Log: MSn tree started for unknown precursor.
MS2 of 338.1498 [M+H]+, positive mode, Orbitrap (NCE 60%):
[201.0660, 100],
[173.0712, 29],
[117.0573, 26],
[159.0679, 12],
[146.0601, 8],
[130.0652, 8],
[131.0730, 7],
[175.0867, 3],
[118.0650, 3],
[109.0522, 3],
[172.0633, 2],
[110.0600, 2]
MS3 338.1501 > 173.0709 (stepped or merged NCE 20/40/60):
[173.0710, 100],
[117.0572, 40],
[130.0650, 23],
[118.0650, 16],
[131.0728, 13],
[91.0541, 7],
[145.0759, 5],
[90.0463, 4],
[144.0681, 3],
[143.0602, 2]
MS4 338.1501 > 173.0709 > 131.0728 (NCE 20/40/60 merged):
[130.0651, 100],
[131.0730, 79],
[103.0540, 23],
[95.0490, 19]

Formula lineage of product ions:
C19H20N3O3+ -(C9H11NO2)-> C10H9N2O+ -(CNO)-> C9H9N+
Which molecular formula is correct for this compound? C19H19N3O3. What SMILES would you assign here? C(NC(=O)Nc1ccc(OCC)cc1)c1ccnc(-c2ccco2)c1.
